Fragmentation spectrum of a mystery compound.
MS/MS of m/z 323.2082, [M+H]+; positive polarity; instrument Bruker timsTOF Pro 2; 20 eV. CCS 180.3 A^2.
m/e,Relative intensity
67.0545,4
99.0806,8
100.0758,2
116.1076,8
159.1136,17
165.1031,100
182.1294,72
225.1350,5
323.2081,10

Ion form [M+H]+; neutral M computed as 323.2082 - 1.0073 = 322.2009.
Elemental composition C16H26N4O3 (+1.3 ppm, RDBE 6), picked from 19 formulas within 10 ppm.
The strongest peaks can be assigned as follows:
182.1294 C9H16N3O+, loss of C7H11NO2
165.1031 C9H13N2O+, loss of C7H14N2O2
159.1136 C7H15N2O2+, loss of C9H12N2O
116.1076 C6H14NO+, loss of C10H13N3O2
99.0806 C6H11O+, loss of C10H16N4O2
The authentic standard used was 3-(1-cyclopropyl-2-methoxyethyl)-1-[(2R,3S)-2-(1-methyl-1H-pyrazol-4-yl)oxan-3-yl]urea, C16H26N4O3, SMILES COCC(NC(=O)NC1CCCOC1c1cnn(C)c1)C1CC1.
